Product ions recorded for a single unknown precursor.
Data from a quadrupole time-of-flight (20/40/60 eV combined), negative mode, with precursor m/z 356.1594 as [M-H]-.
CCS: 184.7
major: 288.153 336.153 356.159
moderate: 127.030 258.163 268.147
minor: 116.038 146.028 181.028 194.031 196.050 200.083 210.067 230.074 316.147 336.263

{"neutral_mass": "357.1664", "fragments": "336.153 C17H20F2N3O2-, 316.147 C17H19FN3O2-, 200.083 C11H10N3O-, 127.030 C8H3N2-", "neutral_losses": "FH (hydrogen fluoride) to 336.153", "formula": "C17H22F3N3O2", "rdbe": "7", "groups": "amide, benzene ring, imidazole, trifluoromethyl", "smiles": "CCC(C)CN(CC)C(=O)c1ccc2[nH]c(=O)n(CC(F)(F)F)c2c1"}
